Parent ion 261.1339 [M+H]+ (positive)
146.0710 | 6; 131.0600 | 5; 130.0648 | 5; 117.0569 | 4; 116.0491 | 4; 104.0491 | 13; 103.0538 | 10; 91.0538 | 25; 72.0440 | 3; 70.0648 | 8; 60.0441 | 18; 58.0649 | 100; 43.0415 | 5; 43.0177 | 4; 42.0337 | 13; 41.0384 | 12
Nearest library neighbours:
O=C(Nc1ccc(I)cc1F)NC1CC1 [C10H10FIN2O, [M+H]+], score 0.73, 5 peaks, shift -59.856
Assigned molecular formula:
C13H16N4O2
What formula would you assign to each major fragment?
70.0648 C4H8N+; 60.0441 C2H6NO+; 58.0649 C3H8N+; 42.0337 C2H4N+; 41.0384 C3H5+
List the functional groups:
amide; alcohol; benzene ring
Which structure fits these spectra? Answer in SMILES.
CC(O)CNC(=O)Cn1cc(-c2ccccc2)nn1
MS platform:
Orbitrap ID-X
CE:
NCE 60%
